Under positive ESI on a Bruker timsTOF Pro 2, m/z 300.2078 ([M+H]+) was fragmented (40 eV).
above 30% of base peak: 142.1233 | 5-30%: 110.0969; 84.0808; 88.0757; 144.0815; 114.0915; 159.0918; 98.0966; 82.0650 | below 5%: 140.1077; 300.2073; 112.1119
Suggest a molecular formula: C18H25N3O. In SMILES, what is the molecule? COCCN1CCC(Nc2ccnc3ccc(C)cc23)CC1.
